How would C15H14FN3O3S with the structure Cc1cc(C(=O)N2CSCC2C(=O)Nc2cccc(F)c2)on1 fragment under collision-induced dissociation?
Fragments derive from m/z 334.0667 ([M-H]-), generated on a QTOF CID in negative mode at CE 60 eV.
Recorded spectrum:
[110.0413:1.00] "C6H5FN-"
[84.9752:0.55] "C3HOS-"
[90.0353:0.06] "C6H4N-"
CCS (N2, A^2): 173.8
